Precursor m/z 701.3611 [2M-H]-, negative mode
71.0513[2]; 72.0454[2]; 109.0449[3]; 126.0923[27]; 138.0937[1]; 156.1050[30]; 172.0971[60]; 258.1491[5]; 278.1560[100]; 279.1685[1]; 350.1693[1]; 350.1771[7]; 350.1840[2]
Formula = C19H26FNO4
Precursor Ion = C38H51F2N2O8-
Smiles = C1COCCC1N(CCC(=O)O)C(=O)C(C)CCc1ccccc1F
Instrument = Bruker timsTOF Pro 2
Collision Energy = 60 eV
Ccs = 265.3
